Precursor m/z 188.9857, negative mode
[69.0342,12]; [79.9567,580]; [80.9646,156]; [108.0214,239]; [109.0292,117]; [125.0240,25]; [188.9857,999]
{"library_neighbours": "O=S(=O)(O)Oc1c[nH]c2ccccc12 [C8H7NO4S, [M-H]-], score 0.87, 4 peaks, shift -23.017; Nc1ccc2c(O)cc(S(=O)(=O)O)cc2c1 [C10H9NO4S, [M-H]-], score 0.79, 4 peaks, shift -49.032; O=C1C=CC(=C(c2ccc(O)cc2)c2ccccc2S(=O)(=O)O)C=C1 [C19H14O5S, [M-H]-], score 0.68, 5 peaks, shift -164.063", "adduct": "[M-H]-", "candidate_formulas": "C8H3N2O2P (-1.3 ppm), C9H3ClN2O (-2.2 ppm), C6H6O5S (-3.3 ppm), C7H7FOS2 (+3.9 ppm); 5 CHNOPSFCl formulas within 5 ppm", "formula": "C6H6O5S", "fragments": "109.0292 C6H5O2-; 108.0214 C6H4O2-; 80.9646 HO3S-; 79.9567 O3S-", "class": "Benzenesulfonic acids and derivatives", "smiles": "O=S(=O)(O)c1cc(O)ccc1O", "name": "2,5-Dihydroxybenzenesulfonic Acid", "instrument": "Orbitrap ID-X, MSn scans merged into one pseudo-MS2", "collision_energy": "NCE 20/40/45/60 merged"}
